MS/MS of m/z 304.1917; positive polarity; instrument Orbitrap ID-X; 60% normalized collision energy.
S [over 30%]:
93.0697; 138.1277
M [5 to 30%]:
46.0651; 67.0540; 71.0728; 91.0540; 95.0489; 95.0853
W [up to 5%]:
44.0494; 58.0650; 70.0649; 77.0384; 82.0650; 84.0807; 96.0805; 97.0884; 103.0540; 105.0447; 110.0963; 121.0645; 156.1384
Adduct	[M]+
Formula	C18H26NO3+
Class	Tropane alkaloids
Groups	ester; alcohol; quaternary ammonium; benzene ring; piperidine; pyrrolidine
Smiles	C[N+]1(C)C2CCC1CC(OC(=O)C(CO)c1ccccc1)C2
Name	Methylatropine
